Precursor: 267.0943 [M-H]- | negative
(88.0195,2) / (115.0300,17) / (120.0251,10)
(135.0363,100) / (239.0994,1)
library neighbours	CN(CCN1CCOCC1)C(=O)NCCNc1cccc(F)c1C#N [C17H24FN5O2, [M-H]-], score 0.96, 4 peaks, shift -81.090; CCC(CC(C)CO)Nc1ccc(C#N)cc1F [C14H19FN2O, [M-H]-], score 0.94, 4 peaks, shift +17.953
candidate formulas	C16H13FN2O (+1.4 ppm), C8H20N4O2S2 (-4.4 ppm), C11H13F5N2 (+6.3 ppm), C12H22Cl2O2 (+7.1 ppm), C10H15F3N2O3 (-7.1 ppm); 24 CHNOPSFCl formulas within 10 ppm
formula	C16H13FN2O
smiles	N#Cc1c(F)cccc1NC1c2ccccc2CC1O
instrument	Bruker timsTOF Pro 2
collision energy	40 eV
ccs	160.7
